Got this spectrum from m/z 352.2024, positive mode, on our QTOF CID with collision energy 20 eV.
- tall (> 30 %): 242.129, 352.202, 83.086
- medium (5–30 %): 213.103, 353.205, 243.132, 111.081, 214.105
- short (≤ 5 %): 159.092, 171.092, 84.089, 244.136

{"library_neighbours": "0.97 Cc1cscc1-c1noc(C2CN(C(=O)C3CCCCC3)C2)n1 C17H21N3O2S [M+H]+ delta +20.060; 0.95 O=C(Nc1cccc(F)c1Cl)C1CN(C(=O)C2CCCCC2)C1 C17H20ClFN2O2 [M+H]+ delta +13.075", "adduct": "[M+H]+", "formula": "C21H25N3O2", "fragments": "242.129 C14H16N3O+, 213.103 C13H13N2O+, 159.092 C10H11N2+, 111.081 C7H11O+, 83.086 C6H11+", "rdbe": "11", "name": "5-(1-cyclohexanecarbonylazetidin-3-yl)-3-(2,3-dihydro-1H-inden-5-yl)-1,2,4-oxadiazole", "smiles": "O=C(C1CCCCC1)N1CC(c2nc(-c3ccc4c(c3)CCC4)no2)C1"}
